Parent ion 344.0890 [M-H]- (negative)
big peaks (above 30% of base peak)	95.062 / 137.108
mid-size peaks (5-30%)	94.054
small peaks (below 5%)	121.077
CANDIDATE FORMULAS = C14H17F2N3O3S (+1.2 ppm), C14H20FN3O2S2 (-5.3 ppm), C12H14F3N7S (-6.0 ppm), C13H20Cl2F3N3 (-6.8 ppm), C8H18Cl2FN9O (-9.5 ppm); 83 CHNOPSFCl formulas within 10 ppm
FORMULA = C14H17F2N3O3S
FRAGMENTS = 137.108 C8H13N2-, 95.062 C5H7N2-, 94.054 C5H6N2-
RDBE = 7
SMILES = Cc1nn(C(C)C)c(C)c1S(=O)(=O)Nc1c(O)cc(F)cc1F
INSTRUMENT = Bruker timsTOF Pro 2
COLLISION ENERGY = 60 eV
CCS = 169.2
